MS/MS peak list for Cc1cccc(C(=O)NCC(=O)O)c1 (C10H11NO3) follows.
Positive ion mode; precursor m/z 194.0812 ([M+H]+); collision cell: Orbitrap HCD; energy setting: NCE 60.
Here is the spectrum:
dominant, 30-100%	91.0544 [C7H7+]
intermediate, 5-30%	119.0495 [C8H7O+] 109.0651 65.0386
